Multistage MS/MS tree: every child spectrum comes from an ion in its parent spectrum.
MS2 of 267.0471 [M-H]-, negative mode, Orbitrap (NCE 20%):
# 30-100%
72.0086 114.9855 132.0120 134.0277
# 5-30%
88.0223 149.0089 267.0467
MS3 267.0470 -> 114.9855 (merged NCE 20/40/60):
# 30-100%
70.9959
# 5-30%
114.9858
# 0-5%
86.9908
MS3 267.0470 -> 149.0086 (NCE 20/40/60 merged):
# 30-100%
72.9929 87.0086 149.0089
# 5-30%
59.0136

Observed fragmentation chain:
C8H15N2O4S2- -(C4H12N2O2S)-> C4H3O2S-
1. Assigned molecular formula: C8H16N2O4S2
2. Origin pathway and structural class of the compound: Amino acids and Peptides > Small peptides
3. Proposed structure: S(CCC(N)C(=O)O)SCCC(N)C(=O)O
